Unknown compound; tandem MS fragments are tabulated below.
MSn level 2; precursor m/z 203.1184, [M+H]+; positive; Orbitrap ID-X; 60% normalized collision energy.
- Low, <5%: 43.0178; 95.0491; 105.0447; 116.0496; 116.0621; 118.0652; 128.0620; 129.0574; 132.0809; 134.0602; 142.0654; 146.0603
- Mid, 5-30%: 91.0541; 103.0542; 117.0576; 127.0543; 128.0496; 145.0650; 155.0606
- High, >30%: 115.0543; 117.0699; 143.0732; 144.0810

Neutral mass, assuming [M+H]+: 203.1184 - 1.0073 = 202.1111 Da.
Note: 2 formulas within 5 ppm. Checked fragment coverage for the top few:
C12H14N2O +2.5 ppm, 95%
C9H15FN2O2 -3.1 ppm, 1%
Since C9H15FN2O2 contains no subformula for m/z 144.0810, and C12H14N2O yields C10H10N+, the latter is preferred.
Best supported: C12H14N2O, mass error +2.5 ppm, RDBE 7.
Proposed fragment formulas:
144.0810 C10H10N+, loss of C2H5NO
143.0732 C10H9N+, loss of C2H6NO
128.0496 C9H6N+, loss of C3H9NO
127.0543 C10H7+, loss of C2H8N2O
117.0576 C8H7N+, loss of C4H8NO
115.0543 C9H7+, loss of C3H8N2O
What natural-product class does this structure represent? Alkaloids / Tryptophan alkaloids / Simple indole alkaloids
Found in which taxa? Streptomyces xanthophaeus, Streptomyces djakartensis
Annotated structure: N-Acetyltryptamine (C12H14N2O), CC(=O)NCCc1c[nH]c2ccccc12
